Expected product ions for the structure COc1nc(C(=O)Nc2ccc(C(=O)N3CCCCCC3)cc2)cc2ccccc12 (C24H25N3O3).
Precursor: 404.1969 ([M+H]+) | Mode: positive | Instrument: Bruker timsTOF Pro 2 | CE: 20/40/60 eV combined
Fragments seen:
High (30-100%):
158.0607 [C10H8NO+] 404.1987 [C24H26N3O3+]
Mid (5-30%):
121.0292 143.0372 [C9H5NO+] 176.0713 186.0555 [C11H8NO2+] 305.0929 [C18H13N2O3+]
Low (0-5%):
115.0424 [C8H5N+]
